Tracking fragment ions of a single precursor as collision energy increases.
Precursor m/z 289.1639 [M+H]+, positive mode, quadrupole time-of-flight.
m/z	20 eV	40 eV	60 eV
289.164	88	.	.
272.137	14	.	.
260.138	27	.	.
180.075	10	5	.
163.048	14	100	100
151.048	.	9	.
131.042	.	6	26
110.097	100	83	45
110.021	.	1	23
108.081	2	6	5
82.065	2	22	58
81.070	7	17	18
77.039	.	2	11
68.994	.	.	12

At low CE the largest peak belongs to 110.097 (C7H12N+); by high CE, 163.048 (C6H6F3N2+) is largest.
What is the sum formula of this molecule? C13H19F3N4. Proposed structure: Cn1nc(C(F)(F)F)cc1CNC12CCCC1NCC2.
